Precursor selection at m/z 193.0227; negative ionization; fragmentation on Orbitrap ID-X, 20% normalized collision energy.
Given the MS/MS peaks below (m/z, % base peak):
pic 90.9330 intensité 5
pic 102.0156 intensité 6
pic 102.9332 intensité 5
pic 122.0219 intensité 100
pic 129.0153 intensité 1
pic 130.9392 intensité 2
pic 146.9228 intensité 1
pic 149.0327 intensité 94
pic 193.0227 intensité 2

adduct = [M-H]-
neutral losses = CO2 (carbon dioxide) to 149.0327
formula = C6H5F3N2O2
smiles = Cn1ncc(C(F)(F)F)c1C(=O)O
